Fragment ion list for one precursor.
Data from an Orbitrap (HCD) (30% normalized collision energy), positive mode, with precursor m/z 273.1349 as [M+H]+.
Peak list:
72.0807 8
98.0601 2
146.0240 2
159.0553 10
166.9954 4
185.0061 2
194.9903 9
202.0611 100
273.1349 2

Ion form [M+H]+; neutral M computed as 273.1349 - 1.0073 = 272.1276.
Formula: C14H16N4O2, +1.1 ppm, RDBE 9 (one of 10 candidates at 5 ppm).
What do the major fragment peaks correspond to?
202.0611 C10H8N3O2+, loss of pyrrolidine (C4H9N)
159.0553 C9H7N2O+, loss of C5H10N2O
72.0807 C4H10N+, loss of C10H7N3O2
Formula C14H16N4O2 - structure Cc1nnc(-c2ccc(NC(=O)N3CCCC3)cc2)o1.
